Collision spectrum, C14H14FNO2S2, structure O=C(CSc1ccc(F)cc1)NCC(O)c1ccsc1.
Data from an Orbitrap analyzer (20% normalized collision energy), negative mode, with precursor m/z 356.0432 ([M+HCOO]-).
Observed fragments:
310.0366:100 44.9976:25 90.9853:24 168.0116:8 127.0017:6 72.9747:5 142.9986:3 226.0334:3 41.9980:2
